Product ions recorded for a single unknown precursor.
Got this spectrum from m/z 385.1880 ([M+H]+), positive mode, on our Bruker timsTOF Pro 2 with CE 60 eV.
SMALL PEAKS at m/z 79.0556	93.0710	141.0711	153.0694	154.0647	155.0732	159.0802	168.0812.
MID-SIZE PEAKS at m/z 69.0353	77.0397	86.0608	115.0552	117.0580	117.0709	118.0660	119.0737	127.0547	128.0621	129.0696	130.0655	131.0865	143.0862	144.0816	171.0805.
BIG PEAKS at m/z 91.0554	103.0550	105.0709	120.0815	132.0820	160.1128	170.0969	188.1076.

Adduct [M+H]+ -> M = 385.1880 - 1.0073 = 384.1807 Da
82 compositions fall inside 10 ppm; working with C20H24N4O4 (+2.5 ppm; RDBE 11).
Breaking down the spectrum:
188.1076 C12H14NO+, loss of C8H11N3O3
170.0969 C12H12N+, loss of C8H13N3O4
160.1128 C11H14N+, loss of C9H11N3O4
120.0815 C8H10N+, loss of C12H15N3O4
91.0554 C7H7+, loss of C13H18N4O4; benzyl/tropylium
Identity: 1-(2-methoxyethyl)-6-oxo-N-[2-(2-oxopyrrolidin-1-yl)-1-phenylethyl]-1,6-dihydropyridazine-3-carboxamide, C20H24N4O4, structure c1(C(CN2CCCC2=O)NC(=O)c2ccc(=O)n(CCOC)n2)ccccc1.
